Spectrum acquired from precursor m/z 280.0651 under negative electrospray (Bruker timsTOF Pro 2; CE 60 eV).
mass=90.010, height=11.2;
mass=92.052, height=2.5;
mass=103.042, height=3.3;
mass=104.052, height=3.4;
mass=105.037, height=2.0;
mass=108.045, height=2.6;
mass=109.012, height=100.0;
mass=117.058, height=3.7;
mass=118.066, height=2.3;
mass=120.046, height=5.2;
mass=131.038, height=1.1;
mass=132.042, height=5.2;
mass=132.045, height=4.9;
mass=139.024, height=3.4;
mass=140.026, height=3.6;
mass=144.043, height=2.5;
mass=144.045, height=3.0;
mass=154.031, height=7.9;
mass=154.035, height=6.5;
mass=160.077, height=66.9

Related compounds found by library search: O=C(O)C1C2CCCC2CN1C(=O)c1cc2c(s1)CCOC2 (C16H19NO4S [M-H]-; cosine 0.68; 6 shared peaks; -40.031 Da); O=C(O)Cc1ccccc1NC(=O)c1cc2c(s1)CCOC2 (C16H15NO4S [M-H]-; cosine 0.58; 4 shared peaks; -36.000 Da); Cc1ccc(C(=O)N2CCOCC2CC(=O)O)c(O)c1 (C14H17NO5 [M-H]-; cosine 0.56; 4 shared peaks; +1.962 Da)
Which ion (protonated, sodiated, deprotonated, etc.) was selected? [M-H]-
Determine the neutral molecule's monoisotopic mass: 281.0722
Formula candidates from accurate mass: C13H15NO4S (+0.7 ppm), C11H12FN5OS (-8.1 ppm), C10H17Cl2N3O2 (+9.2 ppm); 31 CHNOPSFCl formulas within 10 ppm
Chemical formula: C13H15NO4S
Label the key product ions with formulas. 154.035 C7H8NOS-; 139.024 C7H7OS-; 109.012 C6H5S-
Structure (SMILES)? s1c(C(=O)N2CCCC2C(=O)O)cc2c1CCOC2
